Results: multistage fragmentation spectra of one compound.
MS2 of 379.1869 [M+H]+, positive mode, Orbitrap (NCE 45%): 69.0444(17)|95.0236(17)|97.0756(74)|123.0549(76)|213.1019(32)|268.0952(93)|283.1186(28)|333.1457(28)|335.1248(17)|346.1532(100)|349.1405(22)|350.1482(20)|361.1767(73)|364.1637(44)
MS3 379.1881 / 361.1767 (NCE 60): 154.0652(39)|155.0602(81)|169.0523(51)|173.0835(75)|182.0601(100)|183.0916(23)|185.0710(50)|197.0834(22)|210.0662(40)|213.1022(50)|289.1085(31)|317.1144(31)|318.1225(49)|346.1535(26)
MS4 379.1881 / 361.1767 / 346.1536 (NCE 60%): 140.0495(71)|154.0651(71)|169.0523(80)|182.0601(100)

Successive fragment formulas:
C20H23N6O2+, minus H2O gives C20H21N6O+, minus CH3 gives C19H18N6O+
Formula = C20H22N6O2
Smiles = CCn1nccc1C(=O)Nc1cc(-c2cc3c(OC)cccc3n2CC)[nH]n1
Name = 1-ethyl-N-[3-(1-ethyl-4-methoxy-1H-indol-2-yl)-1H-pyrazol-5-yl]-1H-pyrazole-5-carboxamide
